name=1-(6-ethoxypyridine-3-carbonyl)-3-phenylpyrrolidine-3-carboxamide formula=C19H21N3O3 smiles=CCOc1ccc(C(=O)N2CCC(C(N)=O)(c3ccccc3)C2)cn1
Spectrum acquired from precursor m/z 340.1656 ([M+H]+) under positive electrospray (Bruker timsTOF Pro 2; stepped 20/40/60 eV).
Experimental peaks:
strong (>30%): 340.167 150.055 146.097 122.024
medium (5-30%): 295.145 267.113 94.030
weak (<5%): 312.133 191.118 144.082 129.071 124.039
